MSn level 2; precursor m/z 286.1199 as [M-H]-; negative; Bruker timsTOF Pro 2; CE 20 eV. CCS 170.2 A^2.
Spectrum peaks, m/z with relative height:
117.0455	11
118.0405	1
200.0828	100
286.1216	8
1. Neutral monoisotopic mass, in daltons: 287.1270
2. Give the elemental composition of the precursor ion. C15H16N3O3-
3. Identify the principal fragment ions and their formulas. 200.0828 C11H10N3O-; 117.0455 C7H5N2-
4. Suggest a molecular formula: C15H17N3O3
5. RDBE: 9
6. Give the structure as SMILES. CC(CN(C(=O)c1cn2ccccc2n1)C1CC1)C(=O)O
